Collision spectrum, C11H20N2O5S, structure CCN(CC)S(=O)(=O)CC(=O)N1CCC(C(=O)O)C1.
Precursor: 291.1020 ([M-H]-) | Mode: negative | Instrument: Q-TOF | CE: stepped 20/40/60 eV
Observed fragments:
strong (>30%): 114.0557 138.0559 148.0073 176.0390
medium (5-30%): 79.9568 98.0606 103.9567 118.9680 218.0127 291.1022
weak (<5%): 122.0278 154.0510
